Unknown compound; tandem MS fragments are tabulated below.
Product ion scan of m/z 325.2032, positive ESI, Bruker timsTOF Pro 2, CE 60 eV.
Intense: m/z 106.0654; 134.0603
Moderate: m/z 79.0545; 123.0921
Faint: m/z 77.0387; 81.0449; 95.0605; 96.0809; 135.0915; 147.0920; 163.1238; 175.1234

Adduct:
[M+H]+
Monoisotopic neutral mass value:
324.1950
What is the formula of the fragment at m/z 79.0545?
C6H7+
Notable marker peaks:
77.0387 = phenyl
Top-ranked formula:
C19H24N4O
Structural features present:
amide; tertiary amine; benzene ring; pyrrolidine; imidazole
Assigned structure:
c12[nH]c(C3CCCN3Cc3ccc(C(N)=O)cc3)nc1CCCC2
Name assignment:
4-{[2-(4,5,6,7-tetrahydro-1H-1,3-benzodiazol-2-yl)pyrrolidin-1-yl]methyl}benzamide
